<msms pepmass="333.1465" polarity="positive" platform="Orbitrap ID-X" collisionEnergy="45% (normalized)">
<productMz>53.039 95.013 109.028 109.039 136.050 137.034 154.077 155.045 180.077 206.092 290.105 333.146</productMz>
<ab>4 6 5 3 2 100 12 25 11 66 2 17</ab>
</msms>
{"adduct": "[M+H]+", "formula": "C15H17FN6O2", "smiles": "Cc1ncnc(N2CCN(C(=O)c3ccc(=O)n(C)n3)CC2)c1F"}
